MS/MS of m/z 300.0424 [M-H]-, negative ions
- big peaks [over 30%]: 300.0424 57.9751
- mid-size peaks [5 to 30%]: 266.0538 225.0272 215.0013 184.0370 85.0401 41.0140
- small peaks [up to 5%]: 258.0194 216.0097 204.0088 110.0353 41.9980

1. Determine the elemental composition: C12H10F3N3OS
2. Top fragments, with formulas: 110.0353 C4H4N3O-; 41.9980 CNO-
3. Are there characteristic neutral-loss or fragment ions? 41.9980 = cyanate
4. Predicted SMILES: Cc1n[nH]c(SCc2cccc(C(F)(F)F)c2)nc1=O
5. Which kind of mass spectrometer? Orbitrap ID-X
6. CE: merged NCE 20/45/60
